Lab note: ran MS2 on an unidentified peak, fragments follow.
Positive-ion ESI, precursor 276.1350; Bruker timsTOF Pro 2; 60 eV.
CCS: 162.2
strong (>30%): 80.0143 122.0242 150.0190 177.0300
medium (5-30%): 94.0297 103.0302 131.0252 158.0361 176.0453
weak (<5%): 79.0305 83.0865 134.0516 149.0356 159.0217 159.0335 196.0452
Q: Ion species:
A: [M+H]+
Q: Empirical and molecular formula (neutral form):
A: C14H17N3O3
Q: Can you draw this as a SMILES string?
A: Cc1oc2nc[nH]c(=O)c2c1C(=O)NC(C)CC1CC1
